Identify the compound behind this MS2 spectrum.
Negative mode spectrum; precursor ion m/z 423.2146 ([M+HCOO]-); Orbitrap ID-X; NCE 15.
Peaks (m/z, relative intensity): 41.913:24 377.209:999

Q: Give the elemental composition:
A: C21H26N6O
Q: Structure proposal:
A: Cc1nc(NCCNC(=O)CCCc2ccccc2)cc(-n2ccnc2C)n1
